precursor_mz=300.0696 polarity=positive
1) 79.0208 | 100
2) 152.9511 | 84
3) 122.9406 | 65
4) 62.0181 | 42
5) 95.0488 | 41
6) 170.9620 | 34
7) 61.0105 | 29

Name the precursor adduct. [M+H-H2O]+. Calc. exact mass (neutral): 317.0733. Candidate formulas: C13H16FNO5S (-1.4 ppm), C9H12F5N5S (-1.5 ppm), C11H10F3N5O3 (-2.2 ppm); 26 CHNOPSFCl formulas within 5 ppm. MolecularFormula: C13H16FNO5S. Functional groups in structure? carboxylic acid, methoxy, sulfonamide, benzene ring, aryl fluoride. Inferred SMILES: COc1ccc(S(=O)(=O)NC2CCC(C(=O)O)C2)cc1F. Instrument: Orbitrap ID-X. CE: 60% (normalized).
